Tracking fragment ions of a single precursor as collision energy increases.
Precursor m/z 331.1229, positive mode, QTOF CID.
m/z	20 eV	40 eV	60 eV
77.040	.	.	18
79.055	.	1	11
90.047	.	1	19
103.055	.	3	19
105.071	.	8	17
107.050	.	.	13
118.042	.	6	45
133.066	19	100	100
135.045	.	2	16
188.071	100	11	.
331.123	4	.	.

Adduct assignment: [M+H]+. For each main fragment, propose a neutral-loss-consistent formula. 188.071 C11H10NO2+, 107.050 C7H7O+, 90.047 C7H6+, 79.055 C6H7+, 77.040 C6H5+. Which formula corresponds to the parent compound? C16H18N4O2S. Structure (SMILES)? c1(CSc2nnc(C)n2CC)ncc(-c2cccc(OC)c2)o1.
